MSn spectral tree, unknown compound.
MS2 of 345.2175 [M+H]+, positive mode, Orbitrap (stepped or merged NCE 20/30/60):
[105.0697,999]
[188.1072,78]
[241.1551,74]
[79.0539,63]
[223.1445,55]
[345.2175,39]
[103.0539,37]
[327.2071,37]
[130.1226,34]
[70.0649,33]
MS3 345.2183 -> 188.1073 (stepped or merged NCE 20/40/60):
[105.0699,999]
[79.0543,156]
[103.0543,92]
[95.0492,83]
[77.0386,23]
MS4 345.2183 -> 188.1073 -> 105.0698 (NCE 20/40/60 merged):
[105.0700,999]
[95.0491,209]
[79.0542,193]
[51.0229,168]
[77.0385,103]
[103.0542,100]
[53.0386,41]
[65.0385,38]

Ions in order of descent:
C20H29N2O3+ -(C8H15NO2)-> C12H14NO+ -(C4H5NO)-> C8H9+
Formula	C20H28N2O3
Smiles	Cc1ccc(CN2C(=O)CCC2C(=O)N2CCCC2CC(C)O)cc1
